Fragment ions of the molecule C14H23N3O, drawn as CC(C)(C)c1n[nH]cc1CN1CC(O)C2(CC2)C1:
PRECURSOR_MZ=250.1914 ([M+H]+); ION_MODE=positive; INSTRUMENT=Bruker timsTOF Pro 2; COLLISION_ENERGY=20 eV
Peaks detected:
30-100%: 137.1078 [C8H13N2+]. 5-30%: 114.0917 [C6H12NO+] 96.0813 [C6H10N+]. 0-5%: 250.1918 [C14H24N3O+] 122.0842 [C7H10N2+].
